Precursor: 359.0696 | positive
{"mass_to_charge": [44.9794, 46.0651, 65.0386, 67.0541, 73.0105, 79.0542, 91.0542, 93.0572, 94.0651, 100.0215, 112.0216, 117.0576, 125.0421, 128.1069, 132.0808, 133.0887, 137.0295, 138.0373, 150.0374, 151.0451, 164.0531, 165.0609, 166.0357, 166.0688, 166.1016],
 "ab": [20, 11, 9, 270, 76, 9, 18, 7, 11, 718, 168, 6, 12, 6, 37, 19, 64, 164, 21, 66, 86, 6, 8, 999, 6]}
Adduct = [M+H]+
Neutral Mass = 358.0621
Candidate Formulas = C20H11ClN4O (+0.5 ppm), C15H16F2N2O2S2 (+0.6 ppm), C16H16ClFO6 (+1.1 ppm), C17H11F5O3 (-1.4 ppm); 79 CHNOPSFCl formulas within 5 ppm
Formula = C15H16F2N2O2S2
Smiles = Cc1csc(C2(NS(=O)(=O)c3c(F)cccc3F)CCCC2)n1
Instrument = Orbitrap ID-X
Collision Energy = 60% (normalized)
